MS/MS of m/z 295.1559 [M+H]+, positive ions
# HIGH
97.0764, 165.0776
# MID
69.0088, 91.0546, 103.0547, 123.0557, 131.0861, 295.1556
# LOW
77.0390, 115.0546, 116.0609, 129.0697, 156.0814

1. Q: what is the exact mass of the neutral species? 294.1481
2. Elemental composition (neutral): C17H18N4O
3. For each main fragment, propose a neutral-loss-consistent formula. 165.0776 C7H9N4O+; 97.0764 C5H9N2+; 69.0088 C2HN2O+
4. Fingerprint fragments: 77.0390 = phenyl
5. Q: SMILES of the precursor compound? Cc1cnn(C)c1-c1nc(C2(c3ccccc3)CCC2)no1
6. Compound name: 5-(1,4-dimethyl-1H-pyrazol-5-yl)-3-(1-phenylcyclobutyl)-1,2,4-oxadiazole
7. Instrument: Bruker timsTOF Pro 2
8. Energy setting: stepped 20/40/60 eV
9. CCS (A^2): 176.0
